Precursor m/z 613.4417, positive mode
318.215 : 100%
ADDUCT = [2M+Na]+
FORMULA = C16H29N3O2
INSTRUMENT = Bruker timsTOF Pro 2
COLLISION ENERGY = 40 eV
CCS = 248.4
